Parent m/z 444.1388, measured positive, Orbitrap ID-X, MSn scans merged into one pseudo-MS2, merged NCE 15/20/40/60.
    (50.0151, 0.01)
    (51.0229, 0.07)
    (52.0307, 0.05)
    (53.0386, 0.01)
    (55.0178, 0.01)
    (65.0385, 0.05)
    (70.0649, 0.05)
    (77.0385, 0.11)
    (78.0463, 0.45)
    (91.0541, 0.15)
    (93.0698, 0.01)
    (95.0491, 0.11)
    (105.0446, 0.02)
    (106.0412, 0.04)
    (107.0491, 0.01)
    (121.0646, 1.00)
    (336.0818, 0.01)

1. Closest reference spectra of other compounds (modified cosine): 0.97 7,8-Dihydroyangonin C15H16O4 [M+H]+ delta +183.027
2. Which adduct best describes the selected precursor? [M+H]+
3. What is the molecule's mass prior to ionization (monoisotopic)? 443.1315
4. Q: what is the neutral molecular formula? C22H22FN3O4S
5. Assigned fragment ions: 121.0646 C8H9O+, 95.0491 C6H7O+, 91.0541 C7H7+, 77.0385 C6H5+, 51.0229 C4H3+
6. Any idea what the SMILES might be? COc1ccc(CN(C(=O)c2cc(S(=O)(=O)Nc3ccccc3F)c[nH]2)C2CC2)cc1
